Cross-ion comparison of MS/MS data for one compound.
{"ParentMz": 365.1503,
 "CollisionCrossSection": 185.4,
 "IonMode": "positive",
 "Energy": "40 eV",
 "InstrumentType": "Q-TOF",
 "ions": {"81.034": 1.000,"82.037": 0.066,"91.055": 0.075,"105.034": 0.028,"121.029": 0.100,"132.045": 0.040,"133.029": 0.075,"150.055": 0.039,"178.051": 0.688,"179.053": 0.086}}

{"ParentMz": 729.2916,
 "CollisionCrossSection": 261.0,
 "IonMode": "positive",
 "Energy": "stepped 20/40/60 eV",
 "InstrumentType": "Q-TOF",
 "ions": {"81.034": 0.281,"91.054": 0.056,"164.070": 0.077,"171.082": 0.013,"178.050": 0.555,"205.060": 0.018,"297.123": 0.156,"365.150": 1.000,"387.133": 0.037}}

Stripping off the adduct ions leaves 364.1430 from 365.1503 as [M+H]+; 364.1422 from 729.2916 as [2M+H]+.
{"formula": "C21H20N2O4", "fragments": "from the [M+H]+ precursor, 178.051 C9H8NO3+, 133.029 C8H5O2+, 121.029 C7H5O2+, 91.055 C7H7+, 81.034 C5H5O+", "smiles": "c1(CN(Cc2ccccc2)C(=O)c2cccc(OCC(N)=O)c2)ccco1"}
